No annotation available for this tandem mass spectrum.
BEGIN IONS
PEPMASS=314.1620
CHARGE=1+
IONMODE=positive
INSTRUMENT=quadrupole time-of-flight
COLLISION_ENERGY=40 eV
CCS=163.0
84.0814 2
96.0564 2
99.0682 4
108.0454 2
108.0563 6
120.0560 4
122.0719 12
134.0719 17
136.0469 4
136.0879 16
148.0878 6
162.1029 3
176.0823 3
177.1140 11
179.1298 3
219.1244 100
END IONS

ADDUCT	[M+H]+
FORMULA	C16H19N5O2
SMILES	O=C(COc1cccnc1)N1CCCN(c2cccnn2)CC1
